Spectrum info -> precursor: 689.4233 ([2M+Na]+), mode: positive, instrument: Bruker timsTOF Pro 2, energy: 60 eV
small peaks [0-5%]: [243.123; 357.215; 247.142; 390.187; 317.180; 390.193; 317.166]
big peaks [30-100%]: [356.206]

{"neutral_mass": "333.2165", "formula": "C17H27N5O2", "groups": "amide; methoxy; tertiary amine; piperidine; pyrrolidine", "smiles": "c1ccnnc1N(C)C1CCN(C(=O)C2CC(OC)CN2C)CC1", "name": "N-{1-[(2S,4S)-4-methoxy-1-methylpyrrolidine-2-carbonyl]piperidin-4-yl}-N-methylpyridazin-3-amine"}
